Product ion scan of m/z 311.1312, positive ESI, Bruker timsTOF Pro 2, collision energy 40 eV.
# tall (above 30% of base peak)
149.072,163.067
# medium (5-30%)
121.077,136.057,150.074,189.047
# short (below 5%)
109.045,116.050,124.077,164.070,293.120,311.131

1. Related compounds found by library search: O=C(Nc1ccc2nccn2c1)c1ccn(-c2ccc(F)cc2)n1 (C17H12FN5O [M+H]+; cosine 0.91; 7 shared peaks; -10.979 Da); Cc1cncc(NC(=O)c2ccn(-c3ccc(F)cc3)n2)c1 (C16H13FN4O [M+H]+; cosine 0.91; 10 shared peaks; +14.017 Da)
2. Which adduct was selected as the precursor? [M+H]+
3. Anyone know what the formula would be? C17H15FN4O
4. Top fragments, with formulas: 293.120 C17H14FN4+; 189.047 C10H6FN2O+; 163.067 C9H8FN2+; 149.072 C8H9N2O+
5. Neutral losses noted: H2O (water) to 293.120
6. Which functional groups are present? amide, benzene ring, pyridine, pyrazole, aryl fluoride
7. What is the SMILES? Cc1ccc(NC(=O)c2ccn(-c3cccc(F)c3)n2)c(C)n1
8. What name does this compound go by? N-(2,6-dimethylpyridin-3-yl)-1-(3-fluorophenyl)-1H-pyrazole-3-carboxamide
